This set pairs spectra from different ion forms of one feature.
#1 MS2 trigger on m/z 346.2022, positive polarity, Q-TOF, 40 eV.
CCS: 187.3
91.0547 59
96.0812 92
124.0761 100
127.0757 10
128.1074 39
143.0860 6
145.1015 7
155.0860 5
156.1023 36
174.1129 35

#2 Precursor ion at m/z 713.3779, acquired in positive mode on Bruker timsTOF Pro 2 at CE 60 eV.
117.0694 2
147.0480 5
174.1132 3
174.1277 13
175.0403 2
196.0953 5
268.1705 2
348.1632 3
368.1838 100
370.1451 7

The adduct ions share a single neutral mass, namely 345.1949 from 346.2022 as [M+H]+; 345.1943 from 713.3779 as [2M+Na]+.
1. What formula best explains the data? C20H27NO4
2. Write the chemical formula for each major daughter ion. from the [2M+Na]+ precursor, 368.1838 C20H27NNaO4+, 196.0953 C8H15NNaO3+, 174.1277 C12H16N+
3. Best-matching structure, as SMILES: COCC1(C(=O)O)CCCN(C(=O)CC2CC(c3ccccc3)C2)C1
